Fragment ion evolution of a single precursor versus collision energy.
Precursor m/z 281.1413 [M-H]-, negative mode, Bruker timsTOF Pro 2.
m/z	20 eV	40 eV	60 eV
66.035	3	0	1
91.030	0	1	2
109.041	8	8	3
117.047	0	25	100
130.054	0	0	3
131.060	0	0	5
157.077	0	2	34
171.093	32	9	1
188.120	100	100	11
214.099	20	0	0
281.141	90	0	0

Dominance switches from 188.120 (C11H14N3-) to 117.047 (C7H5N2-) across the collision energy range.
{"fragments": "214.099 C12H12N3O-, 188.120 C11H14N3-, 171.093 C11H11N2-, 157.077 C10H9N2-, 117.047 C7H5N2-", "formula": "C16H18N4O", "name": "N-[1-(1H-1,3-benzodiazol-2-yl)-2-methylpropyl]-1H-pyrrole-2-carboxamide", "smiles": "CC(C)C(NC(=O)c1ccc[nH]1)c1nc2ccccc2[nH]1"}
